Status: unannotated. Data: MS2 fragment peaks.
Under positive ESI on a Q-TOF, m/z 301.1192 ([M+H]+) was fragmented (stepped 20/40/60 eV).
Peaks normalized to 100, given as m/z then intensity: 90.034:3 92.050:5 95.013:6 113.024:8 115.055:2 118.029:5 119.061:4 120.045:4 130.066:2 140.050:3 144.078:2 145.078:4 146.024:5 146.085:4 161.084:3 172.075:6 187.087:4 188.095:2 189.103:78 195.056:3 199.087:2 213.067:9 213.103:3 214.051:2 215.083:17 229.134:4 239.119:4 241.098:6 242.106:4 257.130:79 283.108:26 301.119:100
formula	C16H16N2O4
rdbe	10
smiles	Cc1nc(-c2cccc(NC(=O)C3(C(=O)O)CC3)c2)oc1C
